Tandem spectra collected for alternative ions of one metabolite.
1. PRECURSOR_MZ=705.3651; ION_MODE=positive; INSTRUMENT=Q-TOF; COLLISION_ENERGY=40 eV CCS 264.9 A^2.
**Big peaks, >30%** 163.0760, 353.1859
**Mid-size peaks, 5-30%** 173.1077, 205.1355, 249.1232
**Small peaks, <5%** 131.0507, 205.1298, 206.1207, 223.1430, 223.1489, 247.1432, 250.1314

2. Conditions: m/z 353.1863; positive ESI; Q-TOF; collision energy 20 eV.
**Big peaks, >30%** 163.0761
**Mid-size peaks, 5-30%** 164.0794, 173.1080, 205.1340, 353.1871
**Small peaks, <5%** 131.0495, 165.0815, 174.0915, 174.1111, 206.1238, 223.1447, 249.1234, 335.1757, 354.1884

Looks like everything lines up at 352.1789 from 705.3651 as [2M+H]+, 352.1790 from 353.1863 as [M+H]+ neutral.
formula: C21H24N2O3
fragments: from the [M+H]+ precursor, 249.1234 C13H17N2O3+; 205.1340 C12H17N2O+; 173.1080 C11H13N2+; 163.0761 C10H11O2+; 131.0495 C9H7O+
smiles: COc1c(C)cc(C(=O)N2CCNC(=O)CC2c2ccccc2)cc1C
